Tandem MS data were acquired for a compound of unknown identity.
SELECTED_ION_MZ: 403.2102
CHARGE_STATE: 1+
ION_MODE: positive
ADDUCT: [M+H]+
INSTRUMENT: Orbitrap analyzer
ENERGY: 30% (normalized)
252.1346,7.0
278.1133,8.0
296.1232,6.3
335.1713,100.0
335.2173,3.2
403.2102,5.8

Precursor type [M+H]+; M(neutral) = 403.2102 - 1.0073 = 402.2029 Da.
Formula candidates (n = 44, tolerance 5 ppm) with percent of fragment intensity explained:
C15H33F2N4O2PS -0.2 ppm, 89%
C14H29F3N6O2S +1.1 ppm, 95%
C16H35FN2O4S2 +1.7 ppm, 88%
C19H26N6O4 +3.4 ppm, 97%
C17H28F2N6OS +3.9 ppm, 97%
Equal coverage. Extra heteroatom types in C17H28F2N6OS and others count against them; C19H26N6O4 stands (+3.4 ppm, RDBE 10).
How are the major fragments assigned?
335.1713 C16H23N4O4+, loss of C3H4N2
278.1133 C13H16N3O4+, loss of C6H11N3
252.1346 C12H18N3O3+, loss of C7H9N3O
Fragmentation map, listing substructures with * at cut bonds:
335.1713 *CCCNC(=O)c1cc2c(=O)n(C)c(=O)n(C)c2n1CCCOC
278.1133 *C(=O)c1cc2c(=O)n(C)c(=O)n(C)c2n1CCCOC
252.1346 *c1cc2c(=O)n(C)c(=O)n(C)c2n1CCCOC
Conclusion: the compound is n1(C)c(=O)c2cc(C(=O)NCCCn3ccnc3)n(CCCOC)c2n(C)c1=O, formula C19H26N6O4.
Caveat: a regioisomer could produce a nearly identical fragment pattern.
